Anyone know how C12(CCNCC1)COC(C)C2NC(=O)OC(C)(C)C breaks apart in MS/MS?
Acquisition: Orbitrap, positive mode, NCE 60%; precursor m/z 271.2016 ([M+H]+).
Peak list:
{"ions": [[44.049, 98], [56.049, 128], [57.070, 122], [74.060, 245], [82.065, 158], [95.085, 88], [96.081, 510], [107.085, 120], [110.096, 153], [124.112, 767], [136.112, 175], [153.139, 121], [154.122, 533], [171.149, 1000], [197.128, 154], [215.139, 523]]}
